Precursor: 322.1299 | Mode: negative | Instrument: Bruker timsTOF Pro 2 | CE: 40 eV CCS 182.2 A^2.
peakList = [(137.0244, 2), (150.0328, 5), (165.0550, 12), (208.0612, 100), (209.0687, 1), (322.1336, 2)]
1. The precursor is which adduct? [M-H]-
2. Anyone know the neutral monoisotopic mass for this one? 323.1369
3. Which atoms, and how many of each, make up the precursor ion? C16H20NO6-
4. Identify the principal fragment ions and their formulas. 208.0612 C10H10NO4-, 165.0550 C9H9O3-
5. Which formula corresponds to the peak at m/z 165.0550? C9H9O3-
6. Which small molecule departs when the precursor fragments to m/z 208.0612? C6H10O2
7. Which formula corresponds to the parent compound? C16H21NO6
8. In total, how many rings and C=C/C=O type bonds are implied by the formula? 7
9. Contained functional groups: carboxylic acid; amide; methoxy; benzene ring
10. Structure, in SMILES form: CCC(C)(CC(=O)O)NC(=O)c1cc(OC)c2c(c1)OCCO2
